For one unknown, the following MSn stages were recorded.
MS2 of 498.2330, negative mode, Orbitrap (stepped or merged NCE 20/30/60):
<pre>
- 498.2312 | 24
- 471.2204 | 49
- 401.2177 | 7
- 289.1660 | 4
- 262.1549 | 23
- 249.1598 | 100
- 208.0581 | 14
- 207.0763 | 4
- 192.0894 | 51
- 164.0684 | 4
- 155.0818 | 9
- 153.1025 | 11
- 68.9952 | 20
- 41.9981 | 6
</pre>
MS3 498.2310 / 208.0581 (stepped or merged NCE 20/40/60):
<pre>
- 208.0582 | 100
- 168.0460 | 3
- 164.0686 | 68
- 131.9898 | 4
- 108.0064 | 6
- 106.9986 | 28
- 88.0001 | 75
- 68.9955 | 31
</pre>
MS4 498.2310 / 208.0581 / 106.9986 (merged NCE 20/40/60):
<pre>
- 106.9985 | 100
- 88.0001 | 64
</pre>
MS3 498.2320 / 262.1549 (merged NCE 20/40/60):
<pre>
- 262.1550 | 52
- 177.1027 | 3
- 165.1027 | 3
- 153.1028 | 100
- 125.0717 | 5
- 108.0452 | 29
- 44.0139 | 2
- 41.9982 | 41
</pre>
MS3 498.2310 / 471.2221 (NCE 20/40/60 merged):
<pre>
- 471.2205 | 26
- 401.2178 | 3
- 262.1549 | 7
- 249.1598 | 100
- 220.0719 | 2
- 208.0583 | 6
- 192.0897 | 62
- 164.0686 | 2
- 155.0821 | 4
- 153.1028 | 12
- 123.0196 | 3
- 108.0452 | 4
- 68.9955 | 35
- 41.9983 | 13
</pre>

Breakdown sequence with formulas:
C23H31F3N5O4-, minus C9H11F3N2O2 gives C14H20N3O2-
C23H31F3N5O4-, minus CHN gives C22H30F3N4O4-
{"adduct": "[M-H]-", "formula": "C23H32F3N5O4", "name": "Nirmatrelvir", "smiles": "CC(C)(C)C(NC(=O)C(F)(F)F)C(=O)N1CC2C(C1C(=O)NC(C#N)CC1CCNC1=O)C2(C)C"}
